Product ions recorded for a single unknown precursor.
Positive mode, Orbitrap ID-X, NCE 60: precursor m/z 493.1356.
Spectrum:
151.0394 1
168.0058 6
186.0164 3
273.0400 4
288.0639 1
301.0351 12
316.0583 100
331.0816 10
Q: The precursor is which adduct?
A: [M+H]+
Q: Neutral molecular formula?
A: C23H24O12
Q: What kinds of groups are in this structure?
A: phenol; alcohol; methoxy; glycoside; benzene ring
Q: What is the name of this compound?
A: jaceoside
Q: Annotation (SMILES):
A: COc1cc(-c2cc(=O)c3c(O)c(OC)c(OC4OC(CO)C(O)C(O)C4O)cc3o2)ccc1O
Q: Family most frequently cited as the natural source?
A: Asteraceae
